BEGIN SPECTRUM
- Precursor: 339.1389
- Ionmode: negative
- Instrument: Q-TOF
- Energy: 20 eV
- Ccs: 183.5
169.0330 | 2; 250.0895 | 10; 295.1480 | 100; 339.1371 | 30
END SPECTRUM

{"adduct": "[M-H]-", "neutral_losses": "CO2 (carbon dioxide) to 295.1480", "formula": "C16H24N2O4S", "smiles": "Cc1ccc(S(=O)(=O)N2CC(C(=O)O)CC(N(C)C)C2)cc1C"}
